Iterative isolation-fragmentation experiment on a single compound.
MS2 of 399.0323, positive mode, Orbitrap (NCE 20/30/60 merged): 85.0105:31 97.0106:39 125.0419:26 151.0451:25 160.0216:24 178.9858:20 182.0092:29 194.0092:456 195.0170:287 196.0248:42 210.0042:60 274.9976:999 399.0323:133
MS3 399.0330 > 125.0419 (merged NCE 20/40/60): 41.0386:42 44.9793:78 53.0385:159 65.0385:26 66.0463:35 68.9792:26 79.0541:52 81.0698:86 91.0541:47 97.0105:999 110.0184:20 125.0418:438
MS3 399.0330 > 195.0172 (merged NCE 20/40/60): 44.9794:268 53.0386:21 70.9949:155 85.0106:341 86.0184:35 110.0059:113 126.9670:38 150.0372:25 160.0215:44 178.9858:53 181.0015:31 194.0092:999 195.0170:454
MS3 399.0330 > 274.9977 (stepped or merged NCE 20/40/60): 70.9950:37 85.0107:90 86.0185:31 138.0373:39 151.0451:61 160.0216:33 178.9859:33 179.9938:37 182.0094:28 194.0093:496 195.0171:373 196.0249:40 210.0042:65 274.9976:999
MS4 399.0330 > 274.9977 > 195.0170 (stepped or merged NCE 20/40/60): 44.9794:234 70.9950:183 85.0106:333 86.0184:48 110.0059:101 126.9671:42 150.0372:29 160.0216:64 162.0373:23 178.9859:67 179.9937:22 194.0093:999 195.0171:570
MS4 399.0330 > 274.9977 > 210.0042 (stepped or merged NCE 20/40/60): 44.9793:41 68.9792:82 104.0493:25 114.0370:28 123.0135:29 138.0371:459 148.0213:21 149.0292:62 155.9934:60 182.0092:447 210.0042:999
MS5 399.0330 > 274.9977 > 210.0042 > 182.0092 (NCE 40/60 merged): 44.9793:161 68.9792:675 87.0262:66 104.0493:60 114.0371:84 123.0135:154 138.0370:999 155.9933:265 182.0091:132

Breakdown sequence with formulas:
C16H19N2O2S4+ -(C9H10N2O2S3)-> C7H9S+
C16H19N2O2S4+ -(C7H10NO2S2)-> C9H9NS2+
C16H19N2O2S4+ -(C7H8S)-> C9H11N2O2S3+ -(H2NO2S)-> C9H9NS2+
Which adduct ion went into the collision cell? [M+H]+
Neutral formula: C16H18N2O2S4
Please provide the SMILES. CCc1csc(-c2ccc(S(=O)(=O)NC(CC)c3cccs3)s2)n1
What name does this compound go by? 5-(4-ETHYL-1,3-THIAZOL-2-YL)-N-[1-(THIOPHEN-2-YL)PROPYL]THIOPHENE-2-SULFONAMIDE
